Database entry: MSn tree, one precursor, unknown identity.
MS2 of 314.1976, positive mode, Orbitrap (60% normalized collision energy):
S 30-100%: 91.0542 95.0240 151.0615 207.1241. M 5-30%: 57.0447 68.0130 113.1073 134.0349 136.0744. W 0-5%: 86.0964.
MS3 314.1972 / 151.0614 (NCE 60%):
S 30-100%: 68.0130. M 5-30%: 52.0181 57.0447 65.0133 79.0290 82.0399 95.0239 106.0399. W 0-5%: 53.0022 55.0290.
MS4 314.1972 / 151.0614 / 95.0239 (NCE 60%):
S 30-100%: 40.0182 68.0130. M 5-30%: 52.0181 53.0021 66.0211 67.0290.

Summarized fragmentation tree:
C17H24N5O+, minus C11H17N gives C6H7N4O+, minus C2H4N2 gives C4H3N2O+
Adduct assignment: [M+H]+
MolecularFormula: C17H23N5O
Putative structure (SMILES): CCCCN(C)c1ncc(C(=O)NCc2ccccc2)c(N)n1
Name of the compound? 4-AMINO-N-BENZYL-2-[BUTYL(METHYL)AMINO]PYRIMIDINE-5-CARBOXAMIDE
